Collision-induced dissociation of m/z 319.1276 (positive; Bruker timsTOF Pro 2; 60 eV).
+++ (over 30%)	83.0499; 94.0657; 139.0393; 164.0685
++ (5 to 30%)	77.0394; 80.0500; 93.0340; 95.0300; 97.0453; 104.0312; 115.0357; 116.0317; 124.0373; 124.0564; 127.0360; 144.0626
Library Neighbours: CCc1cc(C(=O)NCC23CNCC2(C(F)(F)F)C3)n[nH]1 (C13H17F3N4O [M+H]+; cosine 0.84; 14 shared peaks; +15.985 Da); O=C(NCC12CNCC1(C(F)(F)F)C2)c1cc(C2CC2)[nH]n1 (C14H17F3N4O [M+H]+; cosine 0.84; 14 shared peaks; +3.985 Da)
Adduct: [M+H]+
Candidate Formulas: C9H21ClF2N6S (-0.6 ppm), C12H22F3O4P (-1.4 ppm), C14H17F3N2O3 (+3.8 ppm); 58 CHNOPSFCl formulas within 10 ppm
Formula: C14H17F3N2O3
Smiles: Cc1cc(CO)oc1C(=O)NCC12CNCC1(C(F)(F)F)C2
